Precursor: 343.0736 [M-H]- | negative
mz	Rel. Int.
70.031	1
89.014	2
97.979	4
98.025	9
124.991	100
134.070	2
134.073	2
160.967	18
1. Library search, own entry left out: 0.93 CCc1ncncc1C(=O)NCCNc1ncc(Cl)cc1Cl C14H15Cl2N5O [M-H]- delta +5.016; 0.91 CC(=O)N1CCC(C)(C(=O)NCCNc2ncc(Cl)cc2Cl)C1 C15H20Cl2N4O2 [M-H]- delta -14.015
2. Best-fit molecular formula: C14H18Cl2N4O2
3. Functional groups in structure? amide, lactam, pyridine, aryl chloride
4. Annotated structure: CCN1CC(C(=O)NCCNc2ncc(Cl)cc2Cl)CC1=O
5. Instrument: Bruker timsTOF Pro 2
6. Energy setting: 60 eV
7. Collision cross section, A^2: 179.2
